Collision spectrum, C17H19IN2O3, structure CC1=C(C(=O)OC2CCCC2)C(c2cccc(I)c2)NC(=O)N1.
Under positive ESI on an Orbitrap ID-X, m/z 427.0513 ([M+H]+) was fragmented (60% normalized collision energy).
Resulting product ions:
tall (30-100%):
130.0417, 256.9472
medium (5-30%):
91.0544 [C7H7+], 102.0466 [C8H6+], 128.0624 [C10H8+], 143.0736 [C10H9N+], 231.9632 [C7H7IN+], 254.9679 [C10H8I+], 257.9423 [C8H5INO+], 269.9790 [C10H9IN+], 280.9477 [C11H6IO+], 297.9745 [C11H9INO+]
short (0-5%):
42.0339, 84.0445 [C4H6NO+], 171.0692 [C11H9NO+]
